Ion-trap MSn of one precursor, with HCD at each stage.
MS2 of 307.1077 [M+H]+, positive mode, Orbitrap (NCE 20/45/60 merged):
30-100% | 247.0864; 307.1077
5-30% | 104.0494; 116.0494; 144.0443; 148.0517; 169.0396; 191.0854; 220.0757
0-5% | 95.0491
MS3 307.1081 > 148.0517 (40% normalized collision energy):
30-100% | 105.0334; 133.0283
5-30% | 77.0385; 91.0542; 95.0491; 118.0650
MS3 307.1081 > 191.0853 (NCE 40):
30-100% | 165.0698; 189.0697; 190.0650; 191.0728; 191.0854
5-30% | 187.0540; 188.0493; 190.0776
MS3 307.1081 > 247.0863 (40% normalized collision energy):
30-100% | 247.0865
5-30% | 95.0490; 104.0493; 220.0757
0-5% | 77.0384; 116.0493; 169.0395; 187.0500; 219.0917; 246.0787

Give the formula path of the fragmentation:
C18H15N2O3+ -(C2H4O2)-> C16H11N2O+
1. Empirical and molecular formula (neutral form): C18H14N2O3
2. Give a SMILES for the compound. COC(=O)Cn1nc(-c2ccccc2)c2oc3ccccc3c21
